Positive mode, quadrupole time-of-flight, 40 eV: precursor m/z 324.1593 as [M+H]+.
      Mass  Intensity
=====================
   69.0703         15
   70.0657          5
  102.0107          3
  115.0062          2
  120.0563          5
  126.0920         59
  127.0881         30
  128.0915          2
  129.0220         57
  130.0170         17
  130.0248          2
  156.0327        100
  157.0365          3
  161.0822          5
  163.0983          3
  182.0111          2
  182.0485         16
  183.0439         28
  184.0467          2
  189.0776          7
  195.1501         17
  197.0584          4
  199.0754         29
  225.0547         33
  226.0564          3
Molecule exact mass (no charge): 323.1513
Looking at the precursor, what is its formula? C15H23ClN5O+
Top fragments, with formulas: 225.0547 C9H10ClN4O+; 199.0754 C8H12ClN4+; 156.0327 C6H7ClN3+; 127.0881 C6H11N2O+; 126.0920 C7H12NO+
State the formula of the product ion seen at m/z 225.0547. C9H10ClN4O+
What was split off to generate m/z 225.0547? C6H13N
MolecularFormula: C15H22ClN5O
What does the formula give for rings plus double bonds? 7
Which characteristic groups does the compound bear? urea; piperazine; pyrimidine; aryl chloride
Structural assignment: C1CN(C(=O)N(C)C2CCCC2)CCN1c1ncncc1Cl
What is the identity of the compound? 4-(5-chloropyrimidin-4-yl)-N-cyclopentyl-N-methylpiperazine-1-carboxamide
